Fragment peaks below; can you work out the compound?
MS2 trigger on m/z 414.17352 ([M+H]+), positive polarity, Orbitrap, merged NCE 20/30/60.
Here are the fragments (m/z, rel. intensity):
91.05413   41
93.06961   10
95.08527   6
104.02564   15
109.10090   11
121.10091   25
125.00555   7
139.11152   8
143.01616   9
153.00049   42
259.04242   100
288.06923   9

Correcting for [M+H]+, the parent compound comes out at 414.17352 - 1.0073 = 413.1662 Da.
Formula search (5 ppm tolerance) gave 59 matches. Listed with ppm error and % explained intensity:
C21H21F2N5O2 -0.2 ppm, 83%
C23H27NO4S +0.4 ppm, 100%
C18H28ClN5O2S +2.5 ppm, 100%
C17H28N5O3PS +2.9 ppm, 100%
Candidate C23H27NO4S preferred (+0.4 ppm, RDBE 11); candidates such as C18H28ClN5O2S achieve the same coverage only with more heteroatom kinds.
Which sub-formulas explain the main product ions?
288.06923 C15H14NO3S+, loss of C8H14O
259.04242 C14H11O3S+, loss of C9H17NO
153.00049 C7H5O2S+, loss of C16H23NO2
143.01616 C6H7O2S+, loss of C17H21NO2
121.10091 C9H13+, loss of C14H15NO4S
109.10090 C8H13+, loss of C15H15NO4S
104.02564 C7H4O+, loss of C16H24NO3S
93.06961 C7H9+, loss of C16H19NO4S
91.05413 C7H7+, loss of C16H21NO4S; benzyl/tropylium
Bond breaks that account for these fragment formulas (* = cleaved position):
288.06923 *CNC(=O)c1cccc(S(=O)(=O)Cc2ccccc2)c1
259.04242 *C(=O)c1cccc(S(=O)(=O)Cc2ccccc2)c1
153.00049 *S(=O)(=O)Cc1ccccc1
143.01616 *c1cccc(S(*)(=O)=O)c1
Candidate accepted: CC1(CNC(=O)c2cccc(S(=O)(=O)Cc3ccccc3)c2)CCOC1C1CC1, C23H27NO4S.
